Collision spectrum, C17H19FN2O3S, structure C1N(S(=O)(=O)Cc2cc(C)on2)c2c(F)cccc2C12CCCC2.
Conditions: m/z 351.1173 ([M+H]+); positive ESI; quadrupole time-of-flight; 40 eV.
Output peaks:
| m/z | rel. int. | ion |
|---|---|---|
| 148.0557 | 100 | C9H7FN+ |
| 191.1108 | 16 |  |
| 204.1179 | 15 |  |
| 201.0800 | 6 |  |
| 162.0618 | 5 |  |
| 191.1016 | 5 |  |
| 224.0505 | 4 |  |
| 189.0955 | 4 |  |
| 223.1218 | 4 |  |
| 201.0845 | 4 |  |
| 168.0838 | 4 |  |
| 177.0854 | 4 |  |
| 136.0556 | 4 | C8H7FN+ |
| 226.1232 | 4 |  |
| 186.0763 | 4 |  |
| 169.0812 | 3 |  |
| 97.0519 | 3 | C5H7NO+ |
| 157.0797 | 3 |  |
| 141.0442 | 3 |  |
| 206.0892 | 3 |  |
